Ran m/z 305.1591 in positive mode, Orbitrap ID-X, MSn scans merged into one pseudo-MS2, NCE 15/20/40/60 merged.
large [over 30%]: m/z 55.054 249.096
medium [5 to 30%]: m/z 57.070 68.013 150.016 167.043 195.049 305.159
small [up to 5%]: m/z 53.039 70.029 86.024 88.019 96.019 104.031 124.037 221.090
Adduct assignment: [M+H]+. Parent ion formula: C13H20F3N4O+. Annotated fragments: 249.096 C9H12F3N4O+, 195.049 C5H6F3N4O+, 55.054 C4H7+. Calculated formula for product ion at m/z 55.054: C4H7+. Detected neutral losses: C4H8 (butene) to 249.096. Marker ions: 57.070 = butyl cation. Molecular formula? C13H19F3N4O. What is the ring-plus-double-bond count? 5. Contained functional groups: amide; trifluoromethyl. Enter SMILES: CC(C)(C)n1cc(C(=O)N(CC(F)(F)F)C2CCC2)nn1.
